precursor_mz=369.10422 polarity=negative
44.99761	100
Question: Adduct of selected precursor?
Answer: [M+HCOO]-
Question: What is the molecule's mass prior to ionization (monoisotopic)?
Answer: 324.1056
Question: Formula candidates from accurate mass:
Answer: C14H17FN4O2S (+1.2 ppm), C13H16N4O6 (-3.0 ppm), C11H21ClF4N2S (+3.1 ppm), C17H22ClO2P (+4.4 ppm); 28 CHNOPSFCl formulas within 5 ppm
Question: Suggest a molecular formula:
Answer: C14H17FN4O2S
Question: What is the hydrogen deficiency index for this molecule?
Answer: 8
Question: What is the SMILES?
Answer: CN(CC1CN(c2ncnc3cc(F)ccc23)C1)S(C)(=O)=O
Question: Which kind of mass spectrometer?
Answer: Orbitrap ID-X
Question: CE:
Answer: 60% (normalized)
